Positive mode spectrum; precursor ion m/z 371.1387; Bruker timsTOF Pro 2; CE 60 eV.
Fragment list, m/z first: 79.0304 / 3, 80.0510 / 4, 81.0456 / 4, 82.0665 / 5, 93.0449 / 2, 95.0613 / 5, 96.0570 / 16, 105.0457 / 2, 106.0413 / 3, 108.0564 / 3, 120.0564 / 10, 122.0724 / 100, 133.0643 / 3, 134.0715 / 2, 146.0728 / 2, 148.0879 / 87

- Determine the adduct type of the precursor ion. [M+H]+
- Neutral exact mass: 370.1309
- What's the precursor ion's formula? C18H20ClN6O+
- Which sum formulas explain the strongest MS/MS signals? 120.0564 C6H6N3+, 96.0570 C4H6N3+, 95.0613 C5H7N2+, 82.0665 C5H8N+, 80.0510 C5H6N+
- What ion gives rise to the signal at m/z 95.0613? C5H7N2+
- Which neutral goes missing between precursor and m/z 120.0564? C12H14ClN3O
- Empirical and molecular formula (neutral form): C18H19ClN6O
- What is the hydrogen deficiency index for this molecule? 12
- Which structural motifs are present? tertiary amine, aniline nitrogen, benzene ring, piperazine, aryl chloride
- Elucidated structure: Clc1ccc(-c2noc(CCN3CCN(c4cccnn4)CC3)n2)cc1
